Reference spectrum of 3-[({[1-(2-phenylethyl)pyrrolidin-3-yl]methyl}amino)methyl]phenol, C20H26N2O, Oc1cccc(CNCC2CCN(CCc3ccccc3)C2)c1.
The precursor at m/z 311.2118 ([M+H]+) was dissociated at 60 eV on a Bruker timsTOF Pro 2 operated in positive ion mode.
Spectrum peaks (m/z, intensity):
- + (0-5%): 84.0810
- ++ (5-30%): 79.0550 / 103.0550
- +++ (30-100%): 77.0392 / 105.0706 / 107.0499
CCS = 170.4
